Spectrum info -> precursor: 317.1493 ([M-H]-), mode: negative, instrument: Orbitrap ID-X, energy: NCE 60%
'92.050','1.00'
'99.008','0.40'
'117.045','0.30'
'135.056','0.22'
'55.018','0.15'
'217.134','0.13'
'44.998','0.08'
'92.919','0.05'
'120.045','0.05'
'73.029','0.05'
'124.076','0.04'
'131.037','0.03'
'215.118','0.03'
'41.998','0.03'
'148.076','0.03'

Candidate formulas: C18H23FN2S (-0.1 ppm), C15H21F3N2O2 (+3.3 ppm), C15H24F2N2OS (-3.7 ppm), C17H22N2O4 (-4.3 ppm); 18 CHNOPSFCl formulas within 5 ppm
State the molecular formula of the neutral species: C17H22N2O4
PRECURSOR_FORMULA: C17H21N2O4-
Q: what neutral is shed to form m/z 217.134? C4H4O3
Which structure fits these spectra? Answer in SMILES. O=C(O)CCC(=O)Nc1ccccc1C(=O)N1CCCCCC1
